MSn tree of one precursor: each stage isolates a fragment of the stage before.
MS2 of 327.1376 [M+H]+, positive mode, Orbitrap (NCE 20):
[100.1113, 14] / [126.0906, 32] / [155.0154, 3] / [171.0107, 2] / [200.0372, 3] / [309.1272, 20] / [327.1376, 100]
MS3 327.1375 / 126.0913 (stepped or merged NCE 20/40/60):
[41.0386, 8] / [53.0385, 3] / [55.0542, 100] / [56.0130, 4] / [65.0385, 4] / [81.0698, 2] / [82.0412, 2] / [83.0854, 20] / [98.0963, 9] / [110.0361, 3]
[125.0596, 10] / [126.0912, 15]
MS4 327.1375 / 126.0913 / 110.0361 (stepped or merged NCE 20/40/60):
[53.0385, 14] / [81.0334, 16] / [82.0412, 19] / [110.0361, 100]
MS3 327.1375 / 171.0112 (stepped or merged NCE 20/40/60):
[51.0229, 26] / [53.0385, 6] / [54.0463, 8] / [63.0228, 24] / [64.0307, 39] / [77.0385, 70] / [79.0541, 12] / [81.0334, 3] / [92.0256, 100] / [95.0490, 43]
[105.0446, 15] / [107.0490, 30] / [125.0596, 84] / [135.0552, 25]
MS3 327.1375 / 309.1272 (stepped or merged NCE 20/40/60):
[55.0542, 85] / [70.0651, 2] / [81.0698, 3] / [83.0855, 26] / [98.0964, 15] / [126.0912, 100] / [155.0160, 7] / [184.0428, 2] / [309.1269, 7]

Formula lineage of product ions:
C15H23N2O4S+, minus C8H11NO3S gives C7H12NO+
C15H23N2O4S+, minus C8H16N2O gives C7H7O3S+
C15H23N2O4S+, minus H2O gives C15H21N2O3S+
Question: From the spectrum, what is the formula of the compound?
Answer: C15H22N2O4S
Question: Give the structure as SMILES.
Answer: COc1cccc(S(=O)(=O)NCC(=O)N2CCCCCC2)c1
